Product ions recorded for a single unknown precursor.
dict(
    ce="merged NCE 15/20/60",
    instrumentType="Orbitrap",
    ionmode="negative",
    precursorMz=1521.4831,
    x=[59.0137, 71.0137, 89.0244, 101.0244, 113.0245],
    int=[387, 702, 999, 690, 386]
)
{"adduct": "[M+HCOO]-", "neutral_mass": "1476.4860", "precursor_ion": "C55H93O48-", "fragments": "113.0245 C5H5O3-, 101.0244 C4H5O3-, 89.0244 C3H5O3-, 71.0137 C3H3O2-, 59.0137 C2H3O2-", "diagnostic_ions": "113.0245 = hexuronic-acid or hexose ring fragment, 59.0137 = acetate or sugar cross-ring ion", "formula": "C54H92O46", "rdbe": "9", "class": "Organooxygen compounds", "groups": "alcohol; glycoside", "smiles": "OCC1OC(OC2(COC3(COC4(COC5(COC6(COC7(COC8(COC9(CO)OC(CO)C(O)C9O)OC(CO)C(O)C8O)OC(CO)C(O)C7O)OC(CO)C(O)C6O)OC(CO)C(O)C5O)OC(CO)C(O)C4O)OC(CO)C(O)C3O)OC(CO)C(O)C2O)C(O)C(O)C1O", "name": "Fructo-oligosaccharide DP9/GF8"}
